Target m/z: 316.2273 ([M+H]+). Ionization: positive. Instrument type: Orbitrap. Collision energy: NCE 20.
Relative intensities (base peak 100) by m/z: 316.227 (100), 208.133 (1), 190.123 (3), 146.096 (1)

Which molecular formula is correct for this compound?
C20H29NO2
Ontology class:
Tetrahydroisoquinolines
Contained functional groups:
alcohol; tertiary amine; benzene ring
Structure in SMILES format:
OC(COCC1CC2CCC1C2)CN1CCc2ccccc2C1
